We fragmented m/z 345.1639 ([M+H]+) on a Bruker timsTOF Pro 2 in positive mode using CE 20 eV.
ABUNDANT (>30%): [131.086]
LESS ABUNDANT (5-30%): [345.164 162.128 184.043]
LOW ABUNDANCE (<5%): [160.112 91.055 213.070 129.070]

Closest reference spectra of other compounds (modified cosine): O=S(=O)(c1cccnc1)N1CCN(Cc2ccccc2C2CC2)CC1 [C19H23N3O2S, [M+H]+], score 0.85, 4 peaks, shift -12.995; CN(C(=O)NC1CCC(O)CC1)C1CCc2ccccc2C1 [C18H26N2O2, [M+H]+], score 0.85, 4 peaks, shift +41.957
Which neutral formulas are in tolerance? C14H27F3N2S2 (-0.4 ppm), C19H24N2O2S (+2.3 ppm), C11H28N4O4S2 (+4.1 ppm), C11H21ClN10O (-6.4 ppm); 64 CHNOPSFCl formulas within 10 ppm
Chemical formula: C19H24N2O2S
Fragment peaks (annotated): 184.043 C8H10NO2S+, 162.128 C11H16N+, 131.086 C10H11+
Diagnostic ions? 91.055 = benzyl/tropylium
Substructures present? tertiary amine; sulfonamide; benzene ring
Propose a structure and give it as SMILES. CC(c1cccc(S(N)(=O)=O)c1)N(C)Cc1ccccc1C1CC1
